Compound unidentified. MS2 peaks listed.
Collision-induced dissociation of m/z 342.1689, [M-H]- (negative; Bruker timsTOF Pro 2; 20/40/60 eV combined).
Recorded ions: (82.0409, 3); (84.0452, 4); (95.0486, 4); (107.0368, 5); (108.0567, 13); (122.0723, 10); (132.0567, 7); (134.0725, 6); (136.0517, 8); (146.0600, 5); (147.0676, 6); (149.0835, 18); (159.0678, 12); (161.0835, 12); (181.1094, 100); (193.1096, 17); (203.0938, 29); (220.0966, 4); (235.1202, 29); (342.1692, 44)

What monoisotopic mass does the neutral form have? 343.1757. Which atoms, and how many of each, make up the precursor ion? C16H20N7O2-. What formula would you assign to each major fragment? 235.1202 C11H15N4O2-, 203.0938 C10H11N4O-, 181.1094 C8H13N4O-. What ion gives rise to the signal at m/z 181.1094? C8H13N4O-. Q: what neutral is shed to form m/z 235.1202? C5H5N3. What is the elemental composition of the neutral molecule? C16H21N7O2. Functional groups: methoxy; tertiary amine; pyrrolidine; pyrazole. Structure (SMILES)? COC1CC(c2nc(C)n[nH]2)N(Cc2cc(-c3cnn(C)c3)no2)C1.
